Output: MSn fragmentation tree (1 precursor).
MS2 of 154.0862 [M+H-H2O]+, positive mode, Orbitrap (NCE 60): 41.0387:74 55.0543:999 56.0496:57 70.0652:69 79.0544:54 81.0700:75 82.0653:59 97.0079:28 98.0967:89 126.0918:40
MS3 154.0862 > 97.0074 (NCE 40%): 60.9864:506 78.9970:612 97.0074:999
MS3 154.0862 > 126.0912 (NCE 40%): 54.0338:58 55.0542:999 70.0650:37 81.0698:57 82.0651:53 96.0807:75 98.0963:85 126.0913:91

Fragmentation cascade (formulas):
C8H12NO2+ -(H11NO2)-> C8H+
C8H12NO2+ -(CO)-> C7H12NO+
Identify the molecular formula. C8H13NO3
Name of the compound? 2-(2-oxoazepan-3-yl)acetic acid
Compound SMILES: C1CCCNC(=O)C1CC(=O)O
